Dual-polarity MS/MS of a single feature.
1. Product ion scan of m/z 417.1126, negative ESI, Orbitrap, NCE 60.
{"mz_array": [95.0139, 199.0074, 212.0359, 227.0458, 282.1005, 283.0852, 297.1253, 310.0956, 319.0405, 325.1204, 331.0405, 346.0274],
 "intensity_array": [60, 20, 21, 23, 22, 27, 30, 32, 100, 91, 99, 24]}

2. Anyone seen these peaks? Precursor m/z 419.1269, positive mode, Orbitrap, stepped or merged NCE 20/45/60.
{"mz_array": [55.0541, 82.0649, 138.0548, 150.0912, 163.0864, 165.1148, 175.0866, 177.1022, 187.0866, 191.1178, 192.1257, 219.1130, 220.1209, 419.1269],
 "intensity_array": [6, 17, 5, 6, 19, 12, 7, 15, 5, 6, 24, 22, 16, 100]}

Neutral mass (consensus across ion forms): 418.1199 from 417.1126 as [M-H]-, 418.1196 from 419.1269 as [M+H]+
Formula: C20H22N2O6S
Fragments: from the [M+H]+ precursor, 220.1209 C12H16N2O2+; 219.1130 C12H15N2O2+; 192.1257 C11H16N2O+; 163.0864 C9H11N2O+; 82.0649 C5H8N+
Smiles: COc1cc(NS(=O)(=O)c2ccc3c(c2)OCCO3)ccc1N1CCCCC1=O
